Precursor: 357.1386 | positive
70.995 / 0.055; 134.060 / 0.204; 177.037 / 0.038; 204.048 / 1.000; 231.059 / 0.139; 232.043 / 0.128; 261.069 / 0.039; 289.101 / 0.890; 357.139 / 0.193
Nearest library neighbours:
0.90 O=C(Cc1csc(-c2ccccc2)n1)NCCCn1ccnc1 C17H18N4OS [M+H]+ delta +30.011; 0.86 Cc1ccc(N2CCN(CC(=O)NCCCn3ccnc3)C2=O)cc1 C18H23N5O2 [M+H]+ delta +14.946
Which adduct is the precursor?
[M+H]+
Possible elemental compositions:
C18H17F5N2 (+0.4 ppm), C18H20N4O2S (+1.8 ppm), C20H18F2N2O2 (-6.5 ppm), C12H20ClF3N6O (-7.3 ppm), C16H30Cl2O2S (-8.5 ppm); 84 CHNOPSFCl formulas within 10 ppm
What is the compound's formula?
C18H20N4O2S
Structure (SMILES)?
COc1ccc(-c2nc(CC(=O)NCCCn3ccnc3)cs2)cc1
Which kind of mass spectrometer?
Bruker timsTOF Pro 2
Energy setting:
stepped 20/40/60 eV
Collision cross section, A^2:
267.9
